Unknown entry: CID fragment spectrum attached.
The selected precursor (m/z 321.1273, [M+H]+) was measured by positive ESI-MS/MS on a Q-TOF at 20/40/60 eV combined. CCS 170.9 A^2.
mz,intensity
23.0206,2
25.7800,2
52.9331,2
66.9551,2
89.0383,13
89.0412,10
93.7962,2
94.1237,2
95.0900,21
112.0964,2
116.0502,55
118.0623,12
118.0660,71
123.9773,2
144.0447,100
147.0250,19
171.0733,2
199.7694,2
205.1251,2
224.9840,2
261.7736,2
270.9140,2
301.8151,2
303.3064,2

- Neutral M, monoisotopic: 320.1195
- Formula, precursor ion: C16H21N2O3S+
- Write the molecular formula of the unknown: C16H20N2O3S
- Unsaturation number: 8
- Structural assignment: O=C(NCCC1CCS(=O)(=O)CC1)c1cc2ccccc2[nH]1
- Compound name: N-[2-(1,1-dioxo-1lambda6-thian-4-yl)ethyl]-1H-indole-2-carboxamide
